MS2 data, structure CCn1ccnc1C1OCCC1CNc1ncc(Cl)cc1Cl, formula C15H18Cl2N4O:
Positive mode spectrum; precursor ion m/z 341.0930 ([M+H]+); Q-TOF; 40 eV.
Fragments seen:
strong (>30%): 167.1182 174.9828
medium (5-30%): 121.0763 136.0998 137.1076 149.1077
weak (<5%): 109.0764 147.0920 148.0998 179.1185
